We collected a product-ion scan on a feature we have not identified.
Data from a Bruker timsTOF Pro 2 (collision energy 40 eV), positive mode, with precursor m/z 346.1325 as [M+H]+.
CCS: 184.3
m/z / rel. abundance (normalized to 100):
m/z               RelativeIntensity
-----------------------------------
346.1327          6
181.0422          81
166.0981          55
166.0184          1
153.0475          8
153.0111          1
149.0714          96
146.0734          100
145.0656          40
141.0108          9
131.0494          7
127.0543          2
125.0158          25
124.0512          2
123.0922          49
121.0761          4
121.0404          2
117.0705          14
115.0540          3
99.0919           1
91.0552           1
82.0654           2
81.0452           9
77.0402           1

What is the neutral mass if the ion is [M+H]+? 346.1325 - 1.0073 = 345.1252 Da.
65 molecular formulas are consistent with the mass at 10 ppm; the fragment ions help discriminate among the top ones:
C11H20ClN9S +0.4 ppm, 100%
C13H17F2N5O4 +1.1 ppm, 100%
C18H20ClN3O2 +2.4 ppm, 100%
C17H20N3O3P +2.9 ppm, 100%
C16H16FN5O3 +4.4 ppm, 100%
Spectrum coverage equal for C18H20ClN3O2 and C11H20ClN9S. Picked C18H20ClN3O2, +2.4 ppm, RDBE 10.
Main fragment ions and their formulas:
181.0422 C10H10ClO+, loss of C8H11N3O
166.0981 C8H12N3O+, loss of C10H9ClO
149.0714 C8H9N2O+, loss of C10H12ClNO
145.0656 C10H9O+, loss of C8H12ClN3O
123.0922 C7H11N2+, loss of C11H10ClNO2
Interpreted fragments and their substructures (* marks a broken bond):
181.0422 *C1CCCOc2c(Cl)cccc21
166.0981 *NC(=O)c1cnn2c1CCCC2
149.0714 *C(=O)c1cnn2c1CCCC2
145.0656 *c1cccc2c1OCCCC2*
The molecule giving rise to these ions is C1CCc2c(C(=O)NC3CCCOc4c(Cl)cccc43)cnn2C1 (C18H20ClN3O2).
